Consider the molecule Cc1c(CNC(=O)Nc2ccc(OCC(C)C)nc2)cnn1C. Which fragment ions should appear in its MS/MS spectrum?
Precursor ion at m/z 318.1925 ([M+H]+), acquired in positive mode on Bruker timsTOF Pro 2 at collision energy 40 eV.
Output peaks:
152.082 = 15%, 137.035 = 100%, 126.103 = 7%, 119.024 = 14%, 111.056 = 10%, 109.076 = 93%, 97.076 = 20%, 93.045 = 4%
CCS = 185.9
